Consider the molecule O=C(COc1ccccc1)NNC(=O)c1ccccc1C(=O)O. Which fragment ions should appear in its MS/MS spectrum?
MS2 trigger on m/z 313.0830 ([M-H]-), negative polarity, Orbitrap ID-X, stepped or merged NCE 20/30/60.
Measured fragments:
- MAJOR [> 30 %]: 93.0339 [C6H5O-]; 165.0660 [C8H9N2O2-]
- MODERATE [5–30 %]: 92.0499 [C6H6N-]; 119.0495 [C8H7O-]; 269.0921 [C15H13N2O3-]; 313.0820 [C16H13N2O5-]
- MINOR [≤ 5 %]: 146.0239 [C8H4NO2-]; 161.0347 [C8H5N2O2-]; 175.0504 [C9H7N2O2-]; 295.0712 [C16H11N2O4-]
